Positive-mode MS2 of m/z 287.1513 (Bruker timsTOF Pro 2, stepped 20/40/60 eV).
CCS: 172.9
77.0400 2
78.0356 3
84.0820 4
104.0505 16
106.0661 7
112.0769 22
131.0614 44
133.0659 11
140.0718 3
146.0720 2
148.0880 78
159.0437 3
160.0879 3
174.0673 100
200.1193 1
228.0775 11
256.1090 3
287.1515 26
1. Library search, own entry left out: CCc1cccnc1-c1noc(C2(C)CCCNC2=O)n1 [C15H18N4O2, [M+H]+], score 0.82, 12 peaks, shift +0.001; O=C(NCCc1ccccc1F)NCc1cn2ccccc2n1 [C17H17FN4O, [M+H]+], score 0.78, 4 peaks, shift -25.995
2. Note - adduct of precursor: [M+H]+
3. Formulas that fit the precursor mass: C15H18N4O2 (+3.7 ppm), C15H26OS2 (+5.3 ppm), C12H22N4O2S (-8.1 ppm), C8H15FN10O (+9.1 ppm); 23 CHNOPSFCl formulas within 10 ppm
4. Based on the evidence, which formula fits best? C15H18N4O2
5. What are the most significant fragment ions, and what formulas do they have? 228.0775 C12H10N3O2+, 174.0673 C9H8N3O+, 148.0880 C8H10N3+, 112.0769 C6H10NO+, 104.0505 C7H6N+
6. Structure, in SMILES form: CCc1cccnc1-c1noc(C2(C(=O)NC)CCC2)n1
7. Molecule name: 1-[3-(3-ethylpyridin-2-yl)-1,2,4-oxadiazol-5-yl]-N-methylcyclobutane-1-carboxamide
